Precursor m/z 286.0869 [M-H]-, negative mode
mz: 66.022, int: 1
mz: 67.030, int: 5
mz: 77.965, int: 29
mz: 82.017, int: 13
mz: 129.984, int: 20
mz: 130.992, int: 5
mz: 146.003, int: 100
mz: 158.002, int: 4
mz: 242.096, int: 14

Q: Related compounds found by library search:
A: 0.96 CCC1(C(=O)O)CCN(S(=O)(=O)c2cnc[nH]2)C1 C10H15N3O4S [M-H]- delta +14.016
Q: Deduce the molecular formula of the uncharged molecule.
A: C11H17N3O4S
Q: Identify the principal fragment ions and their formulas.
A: 146.003 C3H4N3O2S-; 129.984 C3H2N2O2S-; 77.965 NO2S-
Q: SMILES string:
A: CC(C)C1(C(=O)O)CCN(S(=O)(=O)c2c[nH]cn2)C1
Q: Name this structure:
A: 1-(1H-imidazole-4-sulfonyl)-3-(propan-2-yl)pyrrolidine-3-carboxylic acid
Q: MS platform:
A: Bruker timsTOF Pro 2
Q: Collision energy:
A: 40 eV
Q: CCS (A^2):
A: 157.4
